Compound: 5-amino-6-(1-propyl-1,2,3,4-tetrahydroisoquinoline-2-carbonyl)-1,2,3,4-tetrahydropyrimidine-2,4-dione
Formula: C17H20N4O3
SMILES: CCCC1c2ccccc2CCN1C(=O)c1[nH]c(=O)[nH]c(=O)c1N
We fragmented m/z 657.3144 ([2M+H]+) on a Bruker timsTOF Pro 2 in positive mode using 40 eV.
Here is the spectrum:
HIGH, above 30% of base peak: [329.1595 [C17H21N4O3+]]
MID, 5-30%: [176.1429 [C12H18N+],159.1168 [C12H15+],181.0362 [C6H5N4O3+]]
LOW, below 5%: [117.0700 [C9H9+],312.1353 [C17H18N3O3+]]
CCS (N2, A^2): 263.2
